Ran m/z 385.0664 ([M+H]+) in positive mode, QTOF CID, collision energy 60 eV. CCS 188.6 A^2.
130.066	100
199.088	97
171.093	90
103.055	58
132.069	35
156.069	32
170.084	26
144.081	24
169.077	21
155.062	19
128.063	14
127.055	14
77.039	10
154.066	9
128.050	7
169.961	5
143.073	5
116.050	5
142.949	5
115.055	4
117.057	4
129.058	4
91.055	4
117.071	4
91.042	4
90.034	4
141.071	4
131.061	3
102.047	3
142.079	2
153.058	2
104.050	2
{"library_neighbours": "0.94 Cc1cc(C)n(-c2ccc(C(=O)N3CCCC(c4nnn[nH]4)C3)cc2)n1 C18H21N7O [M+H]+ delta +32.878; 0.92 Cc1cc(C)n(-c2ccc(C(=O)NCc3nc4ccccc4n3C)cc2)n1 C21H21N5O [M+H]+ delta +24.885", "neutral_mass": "384.0586", "formula": "C18H17BrN4O", "smiles": "c1cc(-n2nc(C)cc2C)ccc1C(=O)Nc1ncc(C)cc1Br"}
